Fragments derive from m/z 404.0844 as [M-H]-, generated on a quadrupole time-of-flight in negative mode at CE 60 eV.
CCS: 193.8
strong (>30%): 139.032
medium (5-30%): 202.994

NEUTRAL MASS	405.0914
FORMULA	C19H20ClN3O3S
FRAGMENTS	202.994 C8H8ClO2S-; 139.032 C8H8Cl-
SMILES	Cc1cc(S(=O)(=O)Nc2c(C)n(C)n(-c3ccccc3)c2=O)c(C)cc1Cl
